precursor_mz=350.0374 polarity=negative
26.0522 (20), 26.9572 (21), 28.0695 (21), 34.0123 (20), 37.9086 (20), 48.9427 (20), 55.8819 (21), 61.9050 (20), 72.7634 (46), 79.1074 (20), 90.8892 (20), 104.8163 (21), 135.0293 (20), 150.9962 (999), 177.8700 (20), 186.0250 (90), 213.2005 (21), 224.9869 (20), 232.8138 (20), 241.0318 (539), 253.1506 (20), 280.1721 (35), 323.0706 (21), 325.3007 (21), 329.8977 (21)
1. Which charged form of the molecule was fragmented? [M-H]-
2. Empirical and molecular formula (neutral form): C15H14ClN3O3S
3. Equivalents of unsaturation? 10
4. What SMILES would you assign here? CC(=O)Nc1ccc(Cl)c(C(=O)Nc2nc3c(s2)COCC3)c1
5. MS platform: Bruker timsTOF Pro 2
6. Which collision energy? 60 eV
7. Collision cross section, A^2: 203.3
